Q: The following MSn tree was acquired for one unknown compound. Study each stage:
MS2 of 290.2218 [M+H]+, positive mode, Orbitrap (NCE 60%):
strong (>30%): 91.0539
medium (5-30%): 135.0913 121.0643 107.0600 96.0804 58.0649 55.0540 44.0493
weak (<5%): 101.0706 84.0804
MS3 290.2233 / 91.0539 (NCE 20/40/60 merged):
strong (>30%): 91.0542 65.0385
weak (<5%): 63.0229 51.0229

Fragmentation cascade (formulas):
C17H28N3O+, minus C10H21N3O gives C7H7+
Formula	C17H27N3O
Smiles	CCC(NC1CCN(CC(=O)NC)CC1)c1ccccc1
